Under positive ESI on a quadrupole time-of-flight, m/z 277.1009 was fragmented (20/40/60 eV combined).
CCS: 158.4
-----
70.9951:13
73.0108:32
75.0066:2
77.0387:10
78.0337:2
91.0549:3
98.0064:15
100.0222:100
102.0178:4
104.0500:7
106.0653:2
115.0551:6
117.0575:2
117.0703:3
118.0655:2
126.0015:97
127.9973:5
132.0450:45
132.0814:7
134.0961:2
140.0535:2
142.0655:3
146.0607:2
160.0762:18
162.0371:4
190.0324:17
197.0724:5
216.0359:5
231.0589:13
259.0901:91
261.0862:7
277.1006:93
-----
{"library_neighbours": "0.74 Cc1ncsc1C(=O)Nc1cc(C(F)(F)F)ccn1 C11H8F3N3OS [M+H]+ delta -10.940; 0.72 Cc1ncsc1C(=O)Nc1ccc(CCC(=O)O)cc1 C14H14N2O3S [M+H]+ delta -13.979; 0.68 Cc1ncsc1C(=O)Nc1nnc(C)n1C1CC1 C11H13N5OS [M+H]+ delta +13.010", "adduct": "[M+H]+", "candidate_formulas": "C22H12 (-1.0 ppm), C14H16N2O2S (+1.4 ppm), C11H17FN2O3S (-2.8 ppm), C11H15ClF2N4 (-6.2 ppm), C14H13FN2O3 (+9.4 ppm); 35 CHNOPSFCl formulas within 10 ppm", "formula": "C14H16N2O2S", "fragments": "259.0901 C14H15N2OS+; 126.0015 C5H4NOS+; 100.0222 C4H6NS+", "diagnostic_ions": "77.0387 = phenyl", "smiles": "Cc1ncsc1C(=O)Nc1cccc(CCCO)c1"}
